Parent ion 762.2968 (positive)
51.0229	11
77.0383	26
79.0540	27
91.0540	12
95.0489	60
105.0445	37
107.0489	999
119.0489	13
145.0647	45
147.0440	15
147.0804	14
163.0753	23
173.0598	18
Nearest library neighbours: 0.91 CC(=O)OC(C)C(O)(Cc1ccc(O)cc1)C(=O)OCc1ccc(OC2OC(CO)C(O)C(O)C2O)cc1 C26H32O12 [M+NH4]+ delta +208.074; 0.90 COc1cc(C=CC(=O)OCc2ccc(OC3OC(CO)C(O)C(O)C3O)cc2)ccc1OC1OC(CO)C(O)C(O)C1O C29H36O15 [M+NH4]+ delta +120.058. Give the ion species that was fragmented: [M+NH4]+. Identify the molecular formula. C37H44O16. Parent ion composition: C37H48NO16+. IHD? 16. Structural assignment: CC(=O)OC(C)C(O)(Cc1ccc(O)cc1)C(=O)OC(C)C(O)(Cc1ccc(O)cc1)C(=O)OCc1ccc(OC2OC(CO)C(O)C(O)C2O)cc1. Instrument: Orbitrap ID-X. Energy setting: NCE 60%.
